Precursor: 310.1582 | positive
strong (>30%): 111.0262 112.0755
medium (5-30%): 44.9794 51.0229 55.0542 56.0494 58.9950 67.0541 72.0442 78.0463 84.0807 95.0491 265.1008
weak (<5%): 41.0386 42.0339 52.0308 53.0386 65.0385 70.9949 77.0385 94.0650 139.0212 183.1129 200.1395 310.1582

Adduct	[M+H]+
Formula	C15H23N3O2S
Smiles	Cc1ccc(CNC(=O)C2CCN(C(=O)N(C)C)CC2)s1
Instrument	Orbitrap ID-X, MSn scans merged into one pseudo-MS2
Collision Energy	NCE 20/30/40/60 merged
